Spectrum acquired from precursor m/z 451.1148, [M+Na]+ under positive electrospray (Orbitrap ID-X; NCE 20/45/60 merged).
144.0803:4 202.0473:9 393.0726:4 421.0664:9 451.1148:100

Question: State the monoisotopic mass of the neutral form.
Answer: 428.1251
Question: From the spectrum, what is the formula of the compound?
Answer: C21H21ClN4O4
Question: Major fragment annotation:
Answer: 421.0664 C19H15ClN4NaO4+; 393.0726 C18H15ClN4NaO3+; 202.0473 C9H9NNaO3+
Question: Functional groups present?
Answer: amide, methoxy, benzene ring, pyrazole, aryl chloride
Question: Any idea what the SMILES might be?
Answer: COc1ccc(C=NNC(=O)c2ccn(Cc3ccc(Cl)cc3)n2)c(OC)c1OC
